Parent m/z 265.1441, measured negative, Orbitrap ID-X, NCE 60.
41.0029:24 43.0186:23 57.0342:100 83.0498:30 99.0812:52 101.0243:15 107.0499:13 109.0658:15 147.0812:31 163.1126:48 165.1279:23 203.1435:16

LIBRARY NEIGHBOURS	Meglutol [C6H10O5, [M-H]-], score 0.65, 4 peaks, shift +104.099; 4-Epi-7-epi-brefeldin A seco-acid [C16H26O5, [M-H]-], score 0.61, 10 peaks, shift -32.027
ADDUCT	[M-H]-
FORMULA	C15H22O4
FRAGMENTS	163.1126 C11H15O-, 99.0812 C6H11O-, 57.0342 C3H5O-
CLASS	Lipids and lipid-like molecules > Prenol lipids > Diterpenoids
SMILES	C123CC(C)(C)C(C(O)CC1C(=O)O)C2CC(=O)C3C
